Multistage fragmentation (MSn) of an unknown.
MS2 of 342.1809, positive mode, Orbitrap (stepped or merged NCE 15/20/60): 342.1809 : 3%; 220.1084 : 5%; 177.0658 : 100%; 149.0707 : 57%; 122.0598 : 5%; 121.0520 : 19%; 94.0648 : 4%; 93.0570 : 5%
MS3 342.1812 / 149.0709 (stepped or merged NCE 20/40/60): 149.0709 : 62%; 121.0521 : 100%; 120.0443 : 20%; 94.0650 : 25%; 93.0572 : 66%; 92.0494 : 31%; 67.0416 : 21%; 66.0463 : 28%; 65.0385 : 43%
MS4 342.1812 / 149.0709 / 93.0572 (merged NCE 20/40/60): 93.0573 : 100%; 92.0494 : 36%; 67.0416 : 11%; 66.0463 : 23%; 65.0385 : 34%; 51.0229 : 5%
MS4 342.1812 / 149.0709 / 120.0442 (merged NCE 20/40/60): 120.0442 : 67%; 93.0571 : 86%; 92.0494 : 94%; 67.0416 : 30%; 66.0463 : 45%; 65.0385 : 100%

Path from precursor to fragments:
C19H24N3O3+, minus C11H15NO2 gives C8H9N2O+, minus CH3N gives C7H6NO+
ADDUCT	[M+H]+
FORMULA	C19H23N3O3
SMILES	Cc1cc(C)cc(OCCNC(=O)Cn2nc(C3CC3)ccc2=O)c1
